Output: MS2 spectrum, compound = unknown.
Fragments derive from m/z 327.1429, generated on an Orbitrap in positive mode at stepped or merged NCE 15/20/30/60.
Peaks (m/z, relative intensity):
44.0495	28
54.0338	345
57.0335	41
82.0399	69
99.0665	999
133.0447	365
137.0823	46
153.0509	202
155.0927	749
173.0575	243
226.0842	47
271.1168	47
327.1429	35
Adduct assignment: [M+H]+. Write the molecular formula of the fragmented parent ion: C15H18F3N4O+. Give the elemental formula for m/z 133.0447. C9H6F+. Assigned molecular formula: C15H17F3N4O. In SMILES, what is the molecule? CCC(=O)NCc1cn(C(C)c2ccc(C(F)(F)F)cc2)nn1.
